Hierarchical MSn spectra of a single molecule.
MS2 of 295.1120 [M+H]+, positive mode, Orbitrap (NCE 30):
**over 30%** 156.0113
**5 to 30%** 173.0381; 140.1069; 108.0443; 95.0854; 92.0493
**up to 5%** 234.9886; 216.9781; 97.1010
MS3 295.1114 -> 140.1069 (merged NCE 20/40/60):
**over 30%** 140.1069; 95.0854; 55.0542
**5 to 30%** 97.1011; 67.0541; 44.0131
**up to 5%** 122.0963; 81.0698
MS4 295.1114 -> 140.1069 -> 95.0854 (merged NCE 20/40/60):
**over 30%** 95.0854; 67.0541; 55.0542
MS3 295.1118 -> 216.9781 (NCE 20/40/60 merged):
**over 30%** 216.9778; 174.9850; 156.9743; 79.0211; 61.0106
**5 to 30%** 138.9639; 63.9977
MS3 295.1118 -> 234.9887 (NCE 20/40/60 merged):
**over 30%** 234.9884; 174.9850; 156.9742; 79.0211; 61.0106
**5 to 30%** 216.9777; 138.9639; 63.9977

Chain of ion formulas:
C14H19N2O3S+ -(C6H5NO2S)-> C8H14NO+ -(CH3NO)-> C7H11+
Q: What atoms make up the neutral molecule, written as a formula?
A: C14H18N2O3S
Q: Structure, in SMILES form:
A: O=C(NS(=O)(=O)Cc1cccnc1)C1CCC2CC2C1
